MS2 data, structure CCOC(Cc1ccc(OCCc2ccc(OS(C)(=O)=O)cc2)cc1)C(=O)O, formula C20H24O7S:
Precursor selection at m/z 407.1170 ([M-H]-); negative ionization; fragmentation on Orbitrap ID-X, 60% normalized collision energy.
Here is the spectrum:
72.993;2 C2HO3-
75.008;4 C2H3O3-
93.034;5 C6H5O-
119.050;100 C8H7O-
135.045;4 C8H7O2-
163.040;47 C9H7O3-
209.081;3 C11H13O4-
